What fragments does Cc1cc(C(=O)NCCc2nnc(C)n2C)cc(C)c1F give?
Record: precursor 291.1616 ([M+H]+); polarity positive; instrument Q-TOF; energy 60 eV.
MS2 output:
# major (above 30% of base peak)
124.0874,123.0610,103.0548,77.0393
# moderate (5-30%)
151.0561,97.0455,68.0503,102.0471
Ion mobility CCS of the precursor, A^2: 175.0
